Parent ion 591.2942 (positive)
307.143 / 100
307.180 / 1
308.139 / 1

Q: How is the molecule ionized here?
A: [2M+Na]+
Q: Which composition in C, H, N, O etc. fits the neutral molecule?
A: C17H20N2O2
Q: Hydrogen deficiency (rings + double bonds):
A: 9
Q: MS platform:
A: Bruker timsTOF Pro 2
Q: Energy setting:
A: 20 eV
Q: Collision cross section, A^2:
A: 224.7
